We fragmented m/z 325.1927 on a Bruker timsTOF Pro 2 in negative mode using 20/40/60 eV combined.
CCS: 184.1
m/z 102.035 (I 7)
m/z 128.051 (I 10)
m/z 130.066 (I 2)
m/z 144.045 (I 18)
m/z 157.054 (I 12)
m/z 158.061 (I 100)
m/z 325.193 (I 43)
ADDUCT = [M-H]-
CANDIDATE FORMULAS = C20H26N2O2 (+1.7 ppm), C14H28F2N2O4 (-5.3 ppm), C14H31ClN2O4 (+8.4 ppm); 27 CHNOPSFCl formulas within 10 ppm
FORMULA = C20H26N2O2
PRECURSOR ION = C20H25N2O2-
FRAGMENTS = 158.061 C10H8NO-; 157.054 C10H7NO-; 144.045 C9H6NO-; 128.051 C9H6N-
SMILES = O=C(Cn1ccc(=O)c2ccccc21)NCCCC1CCCCC1
